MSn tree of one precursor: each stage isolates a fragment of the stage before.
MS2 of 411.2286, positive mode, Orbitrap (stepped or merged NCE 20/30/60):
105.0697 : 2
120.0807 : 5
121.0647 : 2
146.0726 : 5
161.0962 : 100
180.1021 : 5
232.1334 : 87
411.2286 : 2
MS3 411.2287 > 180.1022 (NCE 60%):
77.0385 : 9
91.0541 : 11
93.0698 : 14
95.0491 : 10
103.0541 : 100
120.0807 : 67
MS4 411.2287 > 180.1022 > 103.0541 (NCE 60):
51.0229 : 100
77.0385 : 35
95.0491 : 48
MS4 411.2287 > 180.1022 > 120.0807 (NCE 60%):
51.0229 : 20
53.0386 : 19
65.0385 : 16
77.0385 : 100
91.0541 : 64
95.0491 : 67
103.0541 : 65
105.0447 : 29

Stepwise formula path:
C24H31N2O4+ -(C14H17NO2)-> C10H14NO2+ -(C2H7NO2)-> C8H7+
C24H31N2O4+ -(C14H17NO2)-> C10H14NO2+ -(C2H4O2)-> C8H10N+
Which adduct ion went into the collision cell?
[M+H]+
What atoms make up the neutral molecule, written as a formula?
C24H30N2O4
Give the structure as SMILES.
COC(=O)C(Cc1ccccc1)NC(=O)CCNC(=O)c1ccc(C(C)(C)C)cc1
